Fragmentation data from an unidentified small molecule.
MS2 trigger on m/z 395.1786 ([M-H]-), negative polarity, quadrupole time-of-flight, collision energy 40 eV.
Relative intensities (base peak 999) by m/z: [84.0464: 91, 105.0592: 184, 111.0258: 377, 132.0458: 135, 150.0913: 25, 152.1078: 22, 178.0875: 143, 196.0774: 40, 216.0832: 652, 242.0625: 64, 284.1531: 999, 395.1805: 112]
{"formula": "C23H25FN2O3", "smiles": "O=C(Nc1cccc(COc2cccc(F)c2)c1)C1CCN(C(=O)C2CC2)CC1"}
